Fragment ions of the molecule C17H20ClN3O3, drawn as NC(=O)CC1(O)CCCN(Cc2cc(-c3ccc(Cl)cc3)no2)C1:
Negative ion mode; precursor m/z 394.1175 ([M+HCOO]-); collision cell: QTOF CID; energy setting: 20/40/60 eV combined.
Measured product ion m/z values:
111.001		26 "C6H4Cl-"
192.022		999 "C10H7ClNO-"
219.032		88 "C11H8ClN2O-"
289.076		686 "C15H14ClN2O2-"
348.112		915 "C17H19ClN3O3-"
CCS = 190.9
